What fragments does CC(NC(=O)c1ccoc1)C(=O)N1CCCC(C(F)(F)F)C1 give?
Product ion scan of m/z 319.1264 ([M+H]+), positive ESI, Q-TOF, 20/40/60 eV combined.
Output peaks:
n	m/z (Th)	norm. int. [%]
1	319.1220	100
2	278.1004	6
3	213.1126	7
4	204.0251	15
5	204.0207	6
6	196.0528	15
7	166.0513	16
8	154.0847	24
9	150.0902	5
10	138.0617	7
11	135.0473	5
12	123.0278	4
13	122.0615	5
14	116.1081	5
15	115.0874	10
16	98.0974	5
17	95.0134	10
18	82.0657	10
19	79.0567	7
CCS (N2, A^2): 228.2
